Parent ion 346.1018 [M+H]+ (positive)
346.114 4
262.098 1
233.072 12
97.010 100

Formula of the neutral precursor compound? C17H16FN3O2S
Which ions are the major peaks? 233.072 C12H10FN2O2+; 97.010 C5H5S+
Neutral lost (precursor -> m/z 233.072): C5H7NS
Candidate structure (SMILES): CCOc1cn(-c2ccc(F)cc2)nc1C(=O)NCc1cccs1
Which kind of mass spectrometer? Orbitrap ID-X
Which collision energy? NCE 20%
